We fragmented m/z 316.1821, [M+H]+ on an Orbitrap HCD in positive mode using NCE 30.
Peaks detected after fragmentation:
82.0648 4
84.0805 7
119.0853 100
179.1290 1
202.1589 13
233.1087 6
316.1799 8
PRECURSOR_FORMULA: C18H23FN3O+. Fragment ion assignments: 202.1589 C14H20N+; 119.0853 C9H11+; 84.0805 C5H10N+; 82.0648 C5H8N+. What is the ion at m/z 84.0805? C5H10N+. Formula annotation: C18H22FN3O. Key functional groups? tertiary amine, benzene ring, piperidine, pyrimidine, aryl fluoride. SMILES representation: Cc1ccc(C)c(CN2CCC(Oc3ncc(F)cn3)CC2)c1.
